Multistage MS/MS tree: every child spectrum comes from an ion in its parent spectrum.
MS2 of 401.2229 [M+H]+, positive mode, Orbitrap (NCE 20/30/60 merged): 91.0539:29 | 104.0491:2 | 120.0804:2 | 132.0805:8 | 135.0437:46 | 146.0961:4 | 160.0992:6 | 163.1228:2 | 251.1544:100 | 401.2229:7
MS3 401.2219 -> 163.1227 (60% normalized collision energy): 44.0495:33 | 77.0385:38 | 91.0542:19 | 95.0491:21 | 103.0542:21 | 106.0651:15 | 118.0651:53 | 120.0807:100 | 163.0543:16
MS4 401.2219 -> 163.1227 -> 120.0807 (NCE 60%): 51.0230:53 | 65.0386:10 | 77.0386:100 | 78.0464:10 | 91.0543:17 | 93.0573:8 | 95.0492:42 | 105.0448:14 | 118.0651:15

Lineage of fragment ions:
C26H29N2O2+ -(C16H14O2)-> C10H15N2+ -(C2H5N)-> C8H10N+
Elemental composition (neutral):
C26H28N2O2
2D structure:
c1cc(OC)ccc1C(=O)CC(c1ccccc1)N1CCN(c2ccccc2)CC1
